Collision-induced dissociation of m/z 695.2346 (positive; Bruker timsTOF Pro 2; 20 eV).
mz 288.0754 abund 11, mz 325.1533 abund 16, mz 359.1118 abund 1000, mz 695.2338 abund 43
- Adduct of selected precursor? [2M+Na]+
- Anyone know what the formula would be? C18H16N4O3
- Proper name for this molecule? 2-[1-(1,5-diphenyl-1H-1,2,4-triazol-3-yl)-N-methylformamido]acetic acid
- Annotation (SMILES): CN(CC(=O)O)C(=O)c1nc(-c2ccccc2)n(-c2ccccc2)n1
